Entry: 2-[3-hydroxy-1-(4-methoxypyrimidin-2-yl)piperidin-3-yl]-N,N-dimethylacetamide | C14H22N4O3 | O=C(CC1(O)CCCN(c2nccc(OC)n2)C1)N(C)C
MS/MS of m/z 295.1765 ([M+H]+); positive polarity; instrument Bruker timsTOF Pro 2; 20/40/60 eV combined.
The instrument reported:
(109.040 15) C5H5N2O+
(126.067 3) C5H8N3O+
(138.067 14) C6H8N3O+
(204.114 100) C11H14N3O+
(208.109 5) C10H14N3O2+
(232.109 10) C12H14N3O2+
(277.167 62) C14H21N4O2+
(295.177 50) C14H23N4O3+
Ion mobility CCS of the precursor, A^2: 164.2
